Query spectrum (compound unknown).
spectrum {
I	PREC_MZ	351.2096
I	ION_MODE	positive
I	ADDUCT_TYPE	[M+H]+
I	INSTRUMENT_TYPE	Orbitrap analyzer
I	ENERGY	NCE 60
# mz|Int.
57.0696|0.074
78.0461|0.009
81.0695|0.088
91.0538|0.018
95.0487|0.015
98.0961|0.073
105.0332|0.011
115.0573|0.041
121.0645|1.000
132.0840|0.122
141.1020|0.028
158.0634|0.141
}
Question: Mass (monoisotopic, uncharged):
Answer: 350.2028
Question: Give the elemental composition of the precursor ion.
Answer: C19H31N2O2S+
Question: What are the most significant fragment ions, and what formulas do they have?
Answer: 158.0634 C7H12NOS+; 132.0840 C6H14NS+; 121.0645 C8H9O+; 81.0695 C6H9+; 57.0696 C4H9+
Question: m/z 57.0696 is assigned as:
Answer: C4H9+
Question: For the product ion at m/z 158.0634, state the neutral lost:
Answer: C12H19NO
Question: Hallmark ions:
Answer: 121.0645 = methoxybenzyl; 57.0696 = butyl cation
Question: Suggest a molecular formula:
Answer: C19H30N2O2S
Question: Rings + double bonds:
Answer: 6
Question: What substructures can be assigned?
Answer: methoxy, urea, thioether, benzene ring, piperidine
Question: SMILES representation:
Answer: COc1ccc(CNC(=O)N2CCCCC2CSC(C)(C)C)cc1
